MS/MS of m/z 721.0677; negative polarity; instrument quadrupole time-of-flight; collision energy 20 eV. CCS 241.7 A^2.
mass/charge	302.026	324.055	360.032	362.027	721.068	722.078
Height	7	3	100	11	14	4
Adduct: [2M-H]-
Formula: C14H16ClNO6S
Precursor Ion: C28H31Cl2N2O12S2-
Fragments: 360.032 C14H15ClNO6S-; 324.055 C14H14NO6S-; 302.026 C12H13ClNO4S-
Groups: carboxylic acid, amide, sulfone, benzene ring, aryl chloride
Smiles: O=C(O)COc1ccc(NC(=O)CC2CCS(=O)(=O)C2)cc1Cl
